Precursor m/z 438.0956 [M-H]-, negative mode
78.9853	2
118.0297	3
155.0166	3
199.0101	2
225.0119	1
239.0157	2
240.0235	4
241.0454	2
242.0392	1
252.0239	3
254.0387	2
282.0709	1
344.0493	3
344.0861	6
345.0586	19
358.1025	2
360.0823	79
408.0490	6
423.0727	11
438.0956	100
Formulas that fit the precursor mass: C22H21N3O3S2 (+1.0 ppm), C13H16F3N7O7 (-7.9 ppm), C21H20F3NO4S (-8.3 ppm), C18H27Cl2NO5S (+9.5 ppm); 255 CHNOPSFCl formulas within 10 ppm
So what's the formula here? C22H21N3O3S2
What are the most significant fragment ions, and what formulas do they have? 423.0727 C21H17N3O3S2-, 408.0490 C20H14N3O3S2-, 344.0861 C20H14N3OS-
In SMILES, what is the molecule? COc1ccc(-c2csc3ncnc(NC(C)c4ccc(S(C)(=O)=O)cc4)c23)cc1
Instrument: Bruker timsTOF Pro 2
Collision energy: 20/40/60 eV combined
CCS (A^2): 203.5
